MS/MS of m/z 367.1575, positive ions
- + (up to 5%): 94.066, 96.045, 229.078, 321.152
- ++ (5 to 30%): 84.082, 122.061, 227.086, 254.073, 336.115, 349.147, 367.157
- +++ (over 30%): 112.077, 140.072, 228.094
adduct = [M+H]+
formula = C20H19FN4O2
smiles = CN1CCC(C(=O)Nc2ccc(-c3nc4cc(F)ccc4[nH]3)cc2)CC1=O
name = N-[4-(5-fluoro-1H-1,3-benzodiazol-2-yl)phenyl]-1-methyl-2-oxopiperidine-4-carboxamide
instrument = Bruker timsTOF Pro 2
collision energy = 40 eV
